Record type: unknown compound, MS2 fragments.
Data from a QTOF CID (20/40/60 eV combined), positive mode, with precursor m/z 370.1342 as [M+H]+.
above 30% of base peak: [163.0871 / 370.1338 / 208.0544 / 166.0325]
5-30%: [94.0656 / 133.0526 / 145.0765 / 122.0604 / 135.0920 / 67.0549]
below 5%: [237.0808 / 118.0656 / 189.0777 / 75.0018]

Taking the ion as [M+H]+, the neutral mass is 370.1342 - 1.0073 = 369.1269 Da.
formula_candidates=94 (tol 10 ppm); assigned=C18H19N5O2S; error=+2.6 ppm; rdbe=12
Top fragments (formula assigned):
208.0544 C9H10N3OS+, loss of C9H10N2O
163.0871 C9H11N2O+, loss of C9H9N3OS
145.0765 C9H9N2+, loss of C9H11N3O2S
135.0920 C8H11N2+, loss of C10H9N3O2S
118.0656 C8H8N+, loss of C10H12N4O2S
67.0549 C5H7+, loss of C13H13N5O2S
The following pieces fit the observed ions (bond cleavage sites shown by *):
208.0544 *Nc1nc(-c2ccc(OC)cc2)ns1
163.0871 *C(=O)c1cnc(C)nc1C(C)C
135.0920 *c1cnc(C)nc1C(C)C
The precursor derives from N-[3-(4-methoxyphenyl)-1,2,4-thiadiazol-5-yl]-2-methyl-4-(propan-2-yl)pyrimidine-5-carboxamide (C18H19N5O2S), SMILES c1nc(C)nc(C(C)C)c1C(=O)Nc1nc(-c2ccc(OC)cc2)ns1.
